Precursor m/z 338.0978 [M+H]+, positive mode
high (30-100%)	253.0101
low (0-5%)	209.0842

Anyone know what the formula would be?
C15H19N3O2S2
Assign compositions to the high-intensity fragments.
253.0101 C10H9N2O2S2+
SMILES:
Cc1cc2c(=O)n(C)c(SCC(=O)NC3CCCC3)nc2s1
Instrument:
Orbitrap ID-X
Collision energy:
20% (normalized)
